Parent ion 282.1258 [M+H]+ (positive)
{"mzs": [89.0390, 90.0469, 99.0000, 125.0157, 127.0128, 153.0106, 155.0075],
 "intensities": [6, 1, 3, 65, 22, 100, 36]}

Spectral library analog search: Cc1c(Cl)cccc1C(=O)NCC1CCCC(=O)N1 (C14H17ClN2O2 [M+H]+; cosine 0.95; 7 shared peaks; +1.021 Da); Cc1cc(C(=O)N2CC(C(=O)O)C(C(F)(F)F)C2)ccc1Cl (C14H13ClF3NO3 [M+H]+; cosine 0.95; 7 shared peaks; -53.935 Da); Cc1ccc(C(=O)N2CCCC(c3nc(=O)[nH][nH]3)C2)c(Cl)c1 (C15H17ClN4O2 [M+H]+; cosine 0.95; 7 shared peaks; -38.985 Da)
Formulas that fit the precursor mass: C10H17F2N3O4 (-0.7 ppm), C15H20ClNO2 (+0.9 ppm), C7H17FN7O2P (+7.1 ppm); 22 CHNOPSFCl formulas within 10 ppm
Empirical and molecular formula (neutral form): C15H20ClNO2
Fragmentation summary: 153.0106 C8H6ClO+; 125.0157 C7H6Cl+; 89.0390 C7H5+
Which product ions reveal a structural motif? 125.0157 = chlorobenzyl
Deduced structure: Clc1cc(C)cc(C(=O)N2CCCC2C(C)(C)O)c1
Instrument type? Bruker timsTOF Pro 2
Which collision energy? 40 eV
CCS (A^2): 166.3
